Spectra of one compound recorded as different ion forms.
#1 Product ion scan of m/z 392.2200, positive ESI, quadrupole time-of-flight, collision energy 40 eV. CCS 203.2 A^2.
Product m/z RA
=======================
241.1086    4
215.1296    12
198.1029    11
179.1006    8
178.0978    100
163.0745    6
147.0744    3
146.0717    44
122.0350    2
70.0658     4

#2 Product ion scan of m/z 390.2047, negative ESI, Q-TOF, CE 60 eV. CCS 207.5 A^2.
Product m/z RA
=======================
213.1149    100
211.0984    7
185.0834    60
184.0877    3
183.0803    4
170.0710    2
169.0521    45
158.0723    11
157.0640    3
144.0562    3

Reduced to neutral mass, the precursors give 391.2127 from 392.2200 as [M+H]+, 391.2120 from 390.2047 as [M-H]-.
formula: C21H25N7O
fragments: from the [M+H]+ precursor, 215.1296 C12H15N4+, 198.1029 C12H12N3+, 178.0978 C9H12N3O+, 146.0717 C8H8N3+, 70.0658 C4H8N+
smiles: CC(C)(C)c1ncc(NC(=O)N2CCCC2c2nc(-c3ccccc3)n[nH]2)cn1
